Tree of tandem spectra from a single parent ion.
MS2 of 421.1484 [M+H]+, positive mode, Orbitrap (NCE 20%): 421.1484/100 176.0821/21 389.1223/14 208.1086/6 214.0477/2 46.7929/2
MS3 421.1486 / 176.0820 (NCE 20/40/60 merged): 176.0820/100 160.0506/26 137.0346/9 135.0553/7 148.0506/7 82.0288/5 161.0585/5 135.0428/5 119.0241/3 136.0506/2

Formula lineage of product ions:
C20H20F3N4O3+, minus C11H10F3NO2 gives C9H10N3O+
1. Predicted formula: C20H19F3N4O3
2. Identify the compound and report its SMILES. c1ccc(-c2nc(C(=O)Nc3ccc(N(C)CCOC)nc3)c(C(F)(F)F)o2)cc1
3. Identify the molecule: DGAT1-IN-3
